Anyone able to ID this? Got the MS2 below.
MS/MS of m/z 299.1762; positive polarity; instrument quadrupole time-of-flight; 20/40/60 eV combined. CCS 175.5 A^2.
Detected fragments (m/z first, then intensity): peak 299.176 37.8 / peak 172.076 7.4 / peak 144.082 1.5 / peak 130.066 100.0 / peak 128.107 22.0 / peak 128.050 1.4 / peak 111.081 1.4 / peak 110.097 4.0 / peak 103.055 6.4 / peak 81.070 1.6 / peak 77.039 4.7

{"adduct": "[M+H]+", "precursor_ion": "C18H23N2O2+", "formula": "C18H22N2O2", "groups": "amide; benzene ring; indole", "smiles": "O=C(CCc1ccc2[nH]ccc2c1)N1CC(C2CCOC2)C1"}
